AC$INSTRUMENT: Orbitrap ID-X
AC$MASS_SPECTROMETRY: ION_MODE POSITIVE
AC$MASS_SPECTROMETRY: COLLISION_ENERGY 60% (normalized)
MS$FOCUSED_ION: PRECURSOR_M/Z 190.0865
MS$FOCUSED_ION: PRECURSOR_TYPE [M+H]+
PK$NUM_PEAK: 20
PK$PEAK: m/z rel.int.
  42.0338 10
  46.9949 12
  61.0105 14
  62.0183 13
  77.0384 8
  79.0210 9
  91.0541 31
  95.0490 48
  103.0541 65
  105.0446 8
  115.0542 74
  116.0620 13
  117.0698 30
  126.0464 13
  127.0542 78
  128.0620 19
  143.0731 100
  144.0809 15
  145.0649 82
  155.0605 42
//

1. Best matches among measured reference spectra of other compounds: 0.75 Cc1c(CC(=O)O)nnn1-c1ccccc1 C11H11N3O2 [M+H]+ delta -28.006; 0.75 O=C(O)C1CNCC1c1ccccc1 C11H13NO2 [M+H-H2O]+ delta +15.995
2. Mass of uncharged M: 189.0790
3. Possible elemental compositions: C11H11NO2 (+1.3 ppm), C8H12FNO3 (-4.7 ppm)
4. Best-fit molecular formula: C11H11NO2
5. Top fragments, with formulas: 145.0649 C10H9O+; 143.0731 C10H9N+; 127.0542 C10H7+
6. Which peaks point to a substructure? 91.0541 = benzyl/tropylium
7. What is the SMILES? C#Cc1ccc(CC(N)C(=O)O)cc1
